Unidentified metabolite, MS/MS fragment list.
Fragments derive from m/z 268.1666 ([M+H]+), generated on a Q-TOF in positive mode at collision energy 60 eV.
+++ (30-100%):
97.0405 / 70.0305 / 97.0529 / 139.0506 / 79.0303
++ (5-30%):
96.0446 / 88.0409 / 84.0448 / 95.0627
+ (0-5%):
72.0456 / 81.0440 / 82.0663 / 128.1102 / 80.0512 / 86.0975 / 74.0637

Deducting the [M+H]+ adduct from the precursor gives 268.1666 - 1.0073 = 267.1593 Da.
Accurate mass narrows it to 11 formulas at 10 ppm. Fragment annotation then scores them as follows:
C11H26NO4P -2.3 ppm, 58%
C13H21N3O3 +3.9 ppm, 97%
C7H22N7O2P +7.7 ppm, 79%
C8H19F2N7O -9.7 ppm, 51%
C13H21N3O3 explains the most fragment signal, so it is taken as the formula (+3.9 ppm, 5 rings plus double bonds).
Proposed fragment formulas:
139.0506 C6H7N2O2+, loss of C7H15NO
97.0529 C5H7NO+, loss of C8H15N2O2
97.0405 C4H5N2O+, loss of C9H17NO2
96.0446 C5H6NO+, loss of C8H16N2O2
88.0409 C3H6NO2+, loss of C10H16N2O
84.0448 C4H6NO+, loss of C9H16N2O2
79.0303 C4H3N2+, loss of C9H19NO3
72.0456 C3H6NO+, loss of C10H16N2O2
70.0305 C3H4NO+, loss of C10H18N2O2
Pieces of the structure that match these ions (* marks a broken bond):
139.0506 *C(=O)NCc1cnc(C)o1
97.0529 *Cc1cnc(C)o1
97.0405 *NCc1cnc(*)o1
96.0446 *Cc1cnc(C)o1
Result: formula C13H21N3O3, SMILES CCCC1CN(C(=O)NCc2cnc(C)o2)CCO1
